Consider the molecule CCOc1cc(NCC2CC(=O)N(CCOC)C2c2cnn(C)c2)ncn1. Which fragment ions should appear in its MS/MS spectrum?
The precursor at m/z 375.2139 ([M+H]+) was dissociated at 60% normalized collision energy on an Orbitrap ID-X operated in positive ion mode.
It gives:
       mz    Height
===================
 124.0501       100
 121.0756        64
 133.0755        30
  57.0444        24
 152.0819        21
  59.0490        19
 162.0663        18
  95.0603        17
 149.0702        16
